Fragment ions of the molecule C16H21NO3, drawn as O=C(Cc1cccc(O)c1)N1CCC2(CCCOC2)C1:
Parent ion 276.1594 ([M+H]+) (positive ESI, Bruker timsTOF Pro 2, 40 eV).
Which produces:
strong (>30%): 107.050 [C7H7O+] 142.124 [C8H16NO+]
medium (5-30%): 77.039 [C6H5+] 96.081 [C6H10N+] 124.113 [C8H14N+]
weak (<5%): 79.055 [C6H7+] 95.087 [C7H11+] 125.097 [C8H13O+] 276.160 [C16H22NO3+]
